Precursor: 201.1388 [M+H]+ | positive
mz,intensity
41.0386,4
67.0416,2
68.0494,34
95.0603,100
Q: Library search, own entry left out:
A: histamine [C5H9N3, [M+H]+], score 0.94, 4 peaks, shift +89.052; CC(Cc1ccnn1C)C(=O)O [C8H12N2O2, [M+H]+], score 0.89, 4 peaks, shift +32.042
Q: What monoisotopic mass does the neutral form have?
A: 200.1313
Q: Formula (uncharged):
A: C13H16N2
Q: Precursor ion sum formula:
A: C13H17N2+
Q: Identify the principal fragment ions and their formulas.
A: 95.0603 C5H7N2+
Q: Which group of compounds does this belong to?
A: Xylenes
Q: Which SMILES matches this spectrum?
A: Cc1cccc(C(C)c2cnc[nH]2)c1C
Q: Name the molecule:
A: 4-[(1S)-1-(2,3-dimethylphenyl)ethyl]-1H-imidazole
Q: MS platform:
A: Orbitrap ID-X
Q: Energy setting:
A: NCE 60%
